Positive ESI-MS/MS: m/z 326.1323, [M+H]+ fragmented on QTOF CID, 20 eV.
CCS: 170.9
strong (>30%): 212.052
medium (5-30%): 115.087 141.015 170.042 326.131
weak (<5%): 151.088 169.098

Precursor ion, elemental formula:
C15H18F2N3O3+
What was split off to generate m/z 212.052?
C5H10N2O
State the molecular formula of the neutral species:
C15H17F2N3O3
Unsaturation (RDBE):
8
Groups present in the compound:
amide; lactam; benzene ring; aryl fluoride
Canonical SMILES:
CN1CCC(NC(=O)CCNC(=O)c2ccc(F)cc2F)C1=O
